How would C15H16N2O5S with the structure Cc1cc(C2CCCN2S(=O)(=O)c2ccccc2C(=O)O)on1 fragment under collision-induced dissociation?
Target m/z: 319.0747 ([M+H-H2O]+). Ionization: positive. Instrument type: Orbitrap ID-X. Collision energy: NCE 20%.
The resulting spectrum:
major (above 30% of base peak): 136.0754 [C8H10NO+] 162.9735 180.9840 | moderate (5-30%): 81.0331 [C5H5O+] 198.9947 319.0751 [C15H15N2O4S+] | minor (below 5%): 196.0060 [C8H6NO3S+]
